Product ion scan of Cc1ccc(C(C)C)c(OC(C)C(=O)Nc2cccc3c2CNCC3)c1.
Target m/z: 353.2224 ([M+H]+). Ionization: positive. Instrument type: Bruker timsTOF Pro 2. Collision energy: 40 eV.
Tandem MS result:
* MZ=132.081|INT=100 <C9H10N+>
* MZ=203.118|INT=21 <C12H15N2O+>
* MZ=175.113|INT=16 <C12H15O+>
* MZ=177.128|INT=11 <C12H17O+>
* MZ=147.092|INT=10 <C9H11N2+>
* MZ=174.092|INT=10 <C11H12NO+>
* MZ=201.103|INT=9 <C12H13N2O+>
* MZ=146.097|INT=8 <C10H12N+>
* MZ=135.081|INT=8 <C9H11O+>
* MZ=131.076|INT=7
* MZ=185.108|INT=7 <C12H13N2+>
* MZ=158.096|INT=6 <C11H12N+>
* MZ=105.070|INT=5 <C8H9+>
* MZ=149.096|INT=5 <C10H13O+>
* MZ=120.082|INT=5 <C8H10N+>
* MZ=186.115|INT=4 <C12H14N2+>
* MZ=149.108|INT=4 <C9H13N2+>
* MZ=159.105|INT=3 <C11H13N+>
* MZ=186.091|INT=3 <C12H12NO+>
* MZ=121.065|INT=3
CCS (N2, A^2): 192.5
